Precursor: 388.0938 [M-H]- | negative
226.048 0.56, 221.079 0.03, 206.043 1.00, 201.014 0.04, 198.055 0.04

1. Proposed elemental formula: C18H19ClF3NO3
2. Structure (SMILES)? O=C(O)CC1CCN(C(=O)C2(c3cc(C(F)(F)F)ccc3Cl)CC2)CC1
3. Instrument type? Bruker timsTOF Pro 2
4. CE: 60 eV
5. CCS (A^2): 182.5
